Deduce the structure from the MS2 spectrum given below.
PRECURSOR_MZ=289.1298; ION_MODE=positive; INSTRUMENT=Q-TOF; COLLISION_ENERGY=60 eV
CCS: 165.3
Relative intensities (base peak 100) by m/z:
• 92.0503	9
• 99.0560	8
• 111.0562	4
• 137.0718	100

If [M+H]+ is correct, the neutral compound is 289.1298 - 1.0073 = 288.1225 Da.
For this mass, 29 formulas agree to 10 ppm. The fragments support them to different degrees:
C14H16N4O3 +1.0 ppm, 100%
C11H17FN4O4 -3.0 ppm, 100%
C9H17ClN8O +4.0 ppm, 100%
Coverage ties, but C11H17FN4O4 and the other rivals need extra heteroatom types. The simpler C14H16N4O3 is right (+1.0 ppm; RDBE 9).
Fragments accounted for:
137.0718 C7H9N2O+, loss of C7H8N2O2
111.0562 C5H7N2O+, loss of C9H10N2O2
99.0560 C4H7N2O+, loss of C10H10N2O2
Which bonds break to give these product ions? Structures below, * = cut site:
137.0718 *n1nc2c(cc1=O)CCC2
99.0560 *Nc1cc(C)on1
The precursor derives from N-(5-methyl-1,2-oxazol-3-yl)-3-{3-oxo-2H,3H,5H,6H,7H-cyclopenta[c]pyridazin-2-yl}propanamide (C14H16N4O3), SMILES Cc1cc(NC(=O)CCn2nc3c(cc2=O)CCC3)no1.
